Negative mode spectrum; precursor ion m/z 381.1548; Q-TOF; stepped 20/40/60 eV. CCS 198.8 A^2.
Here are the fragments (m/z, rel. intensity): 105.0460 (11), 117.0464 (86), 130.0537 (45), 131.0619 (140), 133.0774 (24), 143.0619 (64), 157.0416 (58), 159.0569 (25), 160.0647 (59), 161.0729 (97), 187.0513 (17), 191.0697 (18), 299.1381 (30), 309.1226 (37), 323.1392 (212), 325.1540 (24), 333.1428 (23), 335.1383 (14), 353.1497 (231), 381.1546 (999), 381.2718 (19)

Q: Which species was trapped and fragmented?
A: [M-H]-
Q: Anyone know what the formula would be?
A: C18H21F3N4O2
Q: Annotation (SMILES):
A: O=C(CC1CCC(C(F)(F)F)CC1)Nc1ccc(-n2cc(CO)nn2)cc1
Q: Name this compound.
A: N-{4-[4-(hydroxymethyl)-1H-1,2,3-triazol-1-yl]phenyl}-2-[4-(trifluoromethyl)cyclohexyl]acetamide
